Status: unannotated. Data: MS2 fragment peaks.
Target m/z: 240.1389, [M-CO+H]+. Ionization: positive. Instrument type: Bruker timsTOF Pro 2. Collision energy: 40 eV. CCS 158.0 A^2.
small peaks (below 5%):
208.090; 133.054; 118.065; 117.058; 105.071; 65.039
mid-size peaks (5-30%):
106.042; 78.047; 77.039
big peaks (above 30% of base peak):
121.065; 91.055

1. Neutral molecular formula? C17H17NO2
2. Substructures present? amide, methoxy, benzene ring
3. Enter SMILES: COc1cccc(CNC(=O)C2Cc3ccccc32)c1
